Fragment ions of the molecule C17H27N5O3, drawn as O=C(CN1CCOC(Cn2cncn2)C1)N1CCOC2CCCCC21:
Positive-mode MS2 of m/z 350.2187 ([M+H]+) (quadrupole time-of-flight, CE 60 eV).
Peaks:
**Weak (≤ 5 %)** 70.066; 72.045; 94.065
**Medium (5–30 %)** 82.065; 84.081; 108.056; 126.067; 138.067
**Strong (> 30 %)** 112.076; 181.110
